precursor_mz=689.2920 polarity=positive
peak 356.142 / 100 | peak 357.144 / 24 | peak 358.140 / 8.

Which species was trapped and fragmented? [2M+Na]+. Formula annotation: C17H23N3O2S. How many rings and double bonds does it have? 8. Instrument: Bruker timsTOF Pro 2. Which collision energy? 20 eV. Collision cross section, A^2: 252.3.
